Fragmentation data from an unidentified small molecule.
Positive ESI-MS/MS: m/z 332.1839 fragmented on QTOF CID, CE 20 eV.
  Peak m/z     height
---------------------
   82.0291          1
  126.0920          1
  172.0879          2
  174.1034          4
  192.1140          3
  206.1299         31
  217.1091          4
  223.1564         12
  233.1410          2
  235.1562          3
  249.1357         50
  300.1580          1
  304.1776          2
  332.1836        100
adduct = [M+H]+
formula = C15H21N7O2
smiles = COC1CC(CNC(=O)c2cnnn2C)N(c2cc(C)ncn2)C1
